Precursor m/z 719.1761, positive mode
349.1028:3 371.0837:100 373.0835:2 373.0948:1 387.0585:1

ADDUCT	[2M+Na]+
NEUTRAL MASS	348.0933
FORMULA	C14H15F3N2O5
PRECURSOR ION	C28H30F6N4NaO10+
INSTRUMENT	Bruker timsTOF Pro 2
COLLISION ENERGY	20 eV
CCS	252.3
